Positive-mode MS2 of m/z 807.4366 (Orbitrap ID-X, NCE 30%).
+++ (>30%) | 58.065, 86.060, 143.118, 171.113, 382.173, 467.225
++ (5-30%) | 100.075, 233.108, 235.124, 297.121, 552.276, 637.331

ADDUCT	[M+H]+
NEUTRAL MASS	806.4291
FORMULA	C42H56F2N8O6
FRAGMENTS	467.225 C26H29F2N4O2+; 171.113 C8H15N2O2+; 143.118 C7H15N2O+; 86.060 C4H8NO+; 58.065 C3H8N+
RDBE	18
SMILES	CCC(NC(=O)C(C)NC)C(=O)N1CC(O)CC1Cc1c(-c2[nH]c3cc(F)ccc3c2CC2CC(O)CN2C(=O)C(CC)NC(=O)C(C)NC)[nH]c2cc(F)ccc12
NAME	Birinapant
